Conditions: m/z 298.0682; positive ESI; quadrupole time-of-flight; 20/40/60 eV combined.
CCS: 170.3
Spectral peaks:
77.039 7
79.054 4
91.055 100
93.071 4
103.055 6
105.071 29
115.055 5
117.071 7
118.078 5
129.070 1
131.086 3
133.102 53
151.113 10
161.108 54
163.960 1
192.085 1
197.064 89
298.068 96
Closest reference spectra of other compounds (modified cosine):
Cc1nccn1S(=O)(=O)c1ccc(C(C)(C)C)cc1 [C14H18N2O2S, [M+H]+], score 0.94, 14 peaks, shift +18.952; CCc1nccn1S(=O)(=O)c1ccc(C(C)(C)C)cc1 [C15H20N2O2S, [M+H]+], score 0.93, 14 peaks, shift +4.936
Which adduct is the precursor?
[M+H]+
Formula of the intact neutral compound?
C12H15N3O2S2
Which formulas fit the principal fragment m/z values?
197.064 C10H13O2S+, 133.102 C10H13+, 91.055 C7H7+
Loss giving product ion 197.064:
C2H3N3S
Characteristic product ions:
91.055 = benzyl/tropylium, 77.039 = phenyl
Functional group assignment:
sulfonamide, benzene ring
SMILES:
CC(C)Cc1ccc(S(=O)(=O)Nc2nncs2)cc1
